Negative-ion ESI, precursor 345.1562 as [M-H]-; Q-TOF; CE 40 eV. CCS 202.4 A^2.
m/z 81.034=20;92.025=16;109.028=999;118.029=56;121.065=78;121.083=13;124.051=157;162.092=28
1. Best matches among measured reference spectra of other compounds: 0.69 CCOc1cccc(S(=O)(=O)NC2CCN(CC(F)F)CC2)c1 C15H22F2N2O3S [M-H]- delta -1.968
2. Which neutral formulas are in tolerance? C17H30O3S2 (-0.5 ppm), C19H29Cl2F (+1.3 ppm), C17H22N4O4 (-1.8 ppm); 57 CHNOPSFCl formulas within 10 ppm
3. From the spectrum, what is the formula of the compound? C17H22N4O4
4. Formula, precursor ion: C17H21N4O4-
5. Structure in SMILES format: CCOc1ccc(C(COC)NC(=O)Nc2cncnc2OC)cc1
6. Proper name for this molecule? 3-[1-(4-ethoxyphenyl)-2-methoxyethyl]-1-(4-methoxypyrimidin-5-yl)urea
